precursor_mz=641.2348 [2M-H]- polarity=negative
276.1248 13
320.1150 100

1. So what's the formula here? C16H19NO6
2. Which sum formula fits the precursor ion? C32H37N2O12-
3. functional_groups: carboxylic acid, amide, benzene ring, morpholine
4. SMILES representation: O=C(O)CC1COCCN1C(=O)c1ccc2c(c1)OCCCO2
5. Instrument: Bruker timsTOF Pro 2
6. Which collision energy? 20/40/60 eV combined
7. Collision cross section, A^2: 238.3
